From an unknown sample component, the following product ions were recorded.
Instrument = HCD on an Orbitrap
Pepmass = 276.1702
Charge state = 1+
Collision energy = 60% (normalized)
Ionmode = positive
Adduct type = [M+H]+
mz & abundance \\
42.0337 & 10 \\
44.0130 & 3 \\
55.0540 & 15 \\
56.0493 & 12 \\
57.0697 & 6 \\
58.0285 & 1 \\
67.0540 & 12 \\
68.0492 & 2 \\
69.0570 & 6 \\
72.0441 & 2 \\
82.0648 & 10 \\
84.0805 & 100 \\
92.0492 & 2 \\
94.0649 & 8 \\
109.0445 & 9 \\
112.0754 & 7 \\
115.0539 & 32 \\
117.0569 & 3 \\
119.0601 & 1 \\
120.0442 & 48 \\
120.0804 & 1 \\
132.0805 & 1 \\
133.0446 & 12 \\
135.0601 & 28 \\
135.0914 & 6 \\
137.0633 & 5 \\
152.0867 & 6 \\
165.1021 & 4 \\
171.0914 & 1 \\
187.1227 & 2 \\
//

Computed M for [M+H]+: 276.1702 - 1.0073 = 275.1629
Filtering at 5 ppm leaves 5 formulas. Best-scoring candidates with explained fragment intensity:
C10H22ClN7 +1.5 ppm, 52%
C15H21N3O2 -1.6 ppm, 83%
C8H18FN9O +4.0 ppm, 73%
C8H21N9S -4.1 ppm, 54%
Consensus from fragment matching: C15H21N3O2 (-1.6 ppm error, RDBE 7).
Product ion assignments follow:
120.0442 C7H6NO+, loss of C8H16N2O
84.0805 C5H10N+, loss of C10H12N2O2
67.0540 C5H7+, loss of C10H15N3O2
56.0493 C3H6N+, loss of C12H16N2O2
55.0540 C4H7+, loss of C11H15N3O2
Which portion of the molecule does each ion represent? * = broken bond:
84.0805 *C1(C)CCNC1
56.0493 *CCNC*
Match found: C15H21N3O2 / CCNC(=O)c1ccc(NC(=O)C2(C)CCNC2)cc1
